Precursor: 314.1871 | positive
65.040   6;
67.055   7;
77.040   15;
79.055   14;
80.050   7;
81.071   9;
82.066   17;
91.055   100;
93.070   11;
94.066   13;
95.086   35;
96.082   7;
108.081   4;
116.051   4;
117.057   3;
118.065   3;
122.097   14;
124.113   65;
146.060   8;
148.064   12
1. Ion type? [M+H]+
2. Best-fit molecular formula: C18H23N3O2
3. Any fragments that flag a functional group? 77.040 = phenyl
4. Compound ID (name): rac-(3aR,7aS)-3a-{3-[(2-methylphenoxy)methyl]-1,2,4-oxadiazol-5-yl}-octahydro-1H-indole
5. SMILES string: Cc1ccccc1OCc1noc(C23CCCCC2NCC3)n1
6. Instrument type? Bruker timsTOF Pro 2
7. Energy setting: 60 eV
8. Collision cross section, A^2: 169.8
